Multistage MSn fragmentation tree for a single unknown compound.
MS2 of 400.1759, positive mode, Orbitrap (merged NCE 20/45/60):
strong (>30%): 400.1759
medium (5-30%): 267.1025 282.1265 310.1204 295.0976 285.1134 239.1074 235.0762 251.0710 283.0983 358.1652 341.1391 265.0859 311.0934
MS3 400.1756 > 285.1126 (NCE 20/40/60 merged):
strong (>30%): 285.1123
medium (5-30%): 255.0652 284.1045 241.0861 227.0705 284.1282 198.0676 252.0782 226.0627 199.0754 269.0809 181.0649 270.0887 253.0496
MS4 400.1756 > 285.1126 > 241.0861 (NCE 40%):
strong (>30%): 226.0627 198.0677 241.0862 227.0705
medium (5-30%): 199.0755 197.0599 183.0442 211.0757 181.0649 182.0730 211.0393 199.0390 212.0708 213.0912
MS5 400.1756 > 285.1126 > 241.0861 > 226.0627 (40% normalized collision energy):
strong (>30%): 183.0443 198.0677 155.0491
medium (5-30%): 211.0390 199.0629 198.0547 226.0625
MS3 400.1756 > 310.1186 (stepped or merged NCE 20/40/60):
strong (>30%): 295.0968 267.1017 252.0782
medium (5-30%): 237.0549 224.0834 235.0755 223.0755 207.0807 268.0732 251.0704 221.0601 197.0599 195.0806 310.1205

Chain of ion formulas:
C22H26NO6+ -(C5H9NO2)-> C17H17O4+ -(C2H4O)-> C15H13O3+ -(CH3)-> C14H10O3+
C22H26NO6+ -(C3H8NO2)-> C19H18O4+
What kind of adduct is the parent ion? [M+H]+
Molecular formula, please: C22H25NO6
What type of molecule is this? Hydrocarbon derivatives / Tropones
Biosynthetic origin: Alkaloids > Tyrosine alkaloids > Phenethylisoquinoline alkaloids
Can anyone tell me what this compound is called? colchicine
Structure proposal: c1(OC)ccc2c(cc1=O)C(NC(C)=O)CCc1cc(OC)c(OC)c(OC)c1-2
